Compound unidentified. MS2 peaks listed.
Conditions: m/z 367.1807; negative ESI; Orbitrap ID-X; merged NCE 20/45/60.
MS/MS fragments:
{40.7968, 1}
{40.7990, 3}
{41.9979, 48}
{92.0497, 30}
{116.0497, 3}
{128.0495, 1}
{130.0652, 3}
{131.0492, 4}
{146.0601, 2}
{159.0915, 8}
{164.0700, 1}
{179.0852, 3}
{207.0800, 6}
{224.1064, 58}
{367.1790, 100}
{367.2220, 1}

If [M-H]- is correct, the neutral compound is 367.1807 + 1.0073 = 368.1880 Da.
Formula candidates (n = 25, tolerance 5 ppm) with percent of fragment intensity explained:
C15H22F2N8O -1.3 ppm, 94%
C11H29N8O2PS +2.2 ppm, 86%
C25H24N2O -2.4 ppm, 97%
C10H25FN10O2S +3.6 ppm, 82%
C12H23F3N8O2 -4.4 ppm, 86%
Final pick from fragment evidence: C25H24N2O, at -2.4 ppm, RDBE 15.
Assign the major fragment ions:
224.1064 C15H14NO-, loss of C10H9N
207.0800 C15H11O-, loss of C10H12N2
179.0852 C14H11-, loss of C11H12N2O
159.0915 C10H11N2-, loss of C15H12O
131.0492 C9H7O-, loss of C16H16N2
130.0652 C9H8N-, loss of C16H15NO
41.9979 CNO-, loss of C24H23N; cyanate
Structural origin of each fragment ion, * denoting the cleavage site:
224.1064 *NC(=O)CC(c1ccccc1)c1ccccc1
207.0800 *C(=O)CC(c1ccccc1)c1ccccc1
179.0852 *CC(c1ccccc1)c1ccccc1
159.0915 *NCCc1c[nH]c2ccccc12
It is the C25H24N2O compound drawn as O=C(CC(c1ccccc1)c1ccccc1)NCCc1c[nH]c2ccccc12.
Based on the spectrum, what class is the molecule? Benzenoids > Benzene and substituted derivatives > Diphenylmethanes
